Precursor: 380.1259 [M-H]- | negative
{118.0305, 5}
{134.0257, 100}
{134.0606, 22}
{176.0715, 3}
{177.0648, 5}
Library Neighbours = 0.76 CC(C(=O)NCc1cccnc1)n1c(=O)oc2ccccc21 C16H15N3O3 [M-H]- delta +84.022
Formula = C20H19N3O5
Smiles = NC(=O)C1CN(C(=O)CCCn2c(=O)oc3ccccc32)c2ccccc2O1
Instrument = Bruker timsTOF Pro 2
Collision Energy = 40 eV
Ccs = 187.5
